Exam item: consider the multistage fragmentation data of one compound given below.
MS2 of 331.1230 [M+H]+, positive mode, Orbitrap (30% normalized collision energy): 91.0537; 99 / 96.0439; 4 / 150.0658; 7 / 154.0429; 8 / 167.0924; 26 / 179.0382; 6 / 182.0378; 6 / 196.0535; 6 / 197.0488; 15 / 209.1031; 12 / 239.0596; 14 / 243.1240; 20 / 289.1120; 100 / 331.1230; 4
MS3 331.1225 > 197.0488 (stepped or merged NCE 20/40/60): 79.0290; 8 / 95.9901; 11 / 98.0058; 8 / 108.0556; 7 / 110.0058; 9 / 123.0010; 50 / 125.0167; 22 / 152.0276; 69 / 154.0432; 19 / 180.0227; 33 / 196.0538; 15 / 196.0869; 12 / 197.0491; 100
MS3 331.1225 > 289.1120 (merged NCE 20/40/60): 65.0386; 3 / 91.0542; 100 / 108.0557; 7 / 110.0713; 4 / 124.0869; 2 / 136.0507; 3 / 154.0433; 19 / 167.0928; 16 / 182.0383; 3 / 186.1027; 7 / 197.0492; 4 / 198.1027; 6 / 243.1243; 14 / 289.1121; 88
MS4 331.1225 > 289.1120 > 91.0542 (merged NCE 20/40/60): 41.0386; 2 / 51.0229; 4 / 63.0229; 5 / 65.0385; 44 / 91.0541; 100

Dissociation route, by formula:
C16H19N4O2S+ -(C9H10O)-> C7H9N4OS+
C16H19N4O2S+ -(C2H2O)-> C14H17N4OS+ -(C7H10N4OS)-> C7H7+
1. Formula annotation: C16H18N4O2S
2. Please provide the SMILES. CC(=O)Nc1c2c(nn1CC(=O)NCc1ccccc1)CSC2
